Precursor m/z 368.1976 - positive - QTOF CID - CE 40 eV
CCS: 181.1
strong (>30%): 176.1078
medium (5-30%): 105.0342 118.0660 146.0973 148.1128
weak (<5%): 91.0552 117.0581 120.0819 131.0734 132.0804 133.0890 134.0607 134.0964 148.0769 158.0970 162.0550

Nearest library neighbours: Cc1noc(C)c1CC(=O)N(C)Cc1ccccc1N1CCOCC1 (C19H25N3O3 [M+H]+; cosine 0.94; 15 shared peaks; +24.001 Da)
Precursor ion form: [M+H]+
Molecule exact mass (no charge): 367.1896
From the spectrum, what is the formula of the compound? C21H25N3O3
Assign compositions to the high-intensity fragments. 176.1078 C11H14NO+, 148.1128 C10H14N+, 146.0973 C10H12N+, 118.0660 C8H8N+, 105.0342 C7H5O+
Please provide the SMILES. CN(Cc1ccccc1N1CCOCC1)C(=O)CNC(=O)c1ccccc1
